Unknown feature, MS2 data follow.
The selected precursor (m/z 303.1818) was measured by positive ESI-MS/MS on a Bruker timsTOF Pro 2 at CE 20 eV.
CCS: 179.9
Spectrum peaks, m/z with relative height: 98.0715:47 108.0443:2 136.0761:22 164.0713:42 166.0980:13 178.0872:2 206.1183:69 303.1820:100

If [M+H]+ is correct, the neutral compound is 303.1818 - 1.0073 = 302.1745 Da.
17 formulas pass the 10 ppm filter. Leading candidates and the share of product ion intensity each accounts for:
C16H22N4O2 +0.8 ppm, 100%
C9H22N10S -1.5 ppm, 100%
C13H23FN4O3 -3.0 ppm, 100%
C11H23ClN8 +3.7 ppm, 100%
On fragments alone C16H22N4O2 and C9H22N10S are a draw. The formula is C16H22N4O2 (+0.8 ppm, RDBE 8).
Formulas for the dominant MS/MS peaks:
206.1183 C12H16NO2+, loss of C4H7N3
166.0980 C8H12N3O+, loss of C8H11NO
164.0713 C9H10NO2+, loss of C7H13N3
136.0761 C8H10NO+, loss of C8H13N3O
98.0715 C4H8N3+, loss of C12H15NO2
This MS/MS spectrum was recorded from CCOc1ccc(NC(=O)CC(C)n2nc(C)nc2C)cc1, which has the formula C16H22N4O2.
